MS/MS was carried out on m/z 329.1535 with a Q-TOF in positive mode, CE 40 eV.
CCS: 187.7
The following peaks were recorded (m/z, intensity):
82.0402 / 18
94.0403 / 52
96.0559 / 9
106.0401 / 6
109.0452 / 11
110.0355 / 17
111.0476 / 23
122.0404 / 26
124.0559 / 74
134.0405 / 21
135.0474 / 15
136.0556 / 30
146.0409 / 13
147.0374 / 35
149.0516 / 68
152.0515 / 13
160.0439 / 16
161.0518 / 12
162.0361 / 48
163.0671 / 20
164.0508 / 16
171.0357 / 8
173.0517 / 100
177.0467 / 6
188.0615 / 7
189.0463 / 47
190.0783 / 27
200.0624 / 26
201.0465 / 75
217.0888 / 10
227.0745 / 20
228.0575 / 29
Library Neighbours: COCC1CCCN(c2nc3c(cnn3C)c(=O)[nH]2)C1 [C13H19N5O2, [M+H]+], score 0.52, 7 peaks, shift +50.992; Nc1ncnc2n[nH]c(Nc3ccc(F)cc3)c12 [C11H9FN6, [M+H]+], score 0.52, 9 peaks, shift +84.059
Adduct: [M+H]+
Candidate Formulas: C15H30ClFS2 (+0.2 ppm), C11H23F2N4O3P (-4.1 ppm), C10H25ClN6O2S (+4.3 ppm), C16H17FN6O (+4.4 ppm), C17H25ClO4 (+6.4 ppm); 49 CHNOPSFCl formulas within 10 ppm
Formula: C16H17FN6O
Precursor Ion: C16H18FN6O+
Rdbe: 11
Smiles: CC(C)(C)n1cc(NC(=O)c2cn(-c3ccc(F)cc3)nn2)cn1
